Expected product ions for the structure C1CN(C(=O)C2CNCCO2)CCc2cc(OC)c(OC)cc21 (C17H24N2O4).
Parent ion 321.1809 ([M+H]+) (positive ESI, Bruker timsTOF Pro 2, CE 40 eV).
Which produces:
<masses>208.1339 179.1073 86.0608 164.0840 220.1340 176.1077 191.1072 160.0887 292.1557 206.1182 176.0841 177.0911 175.1001 321.1820 147.0807 205.1105</masses>
<heights>100 70 69 28 27 16 16 12 11 10 9 7 6 6 4 3</heights>
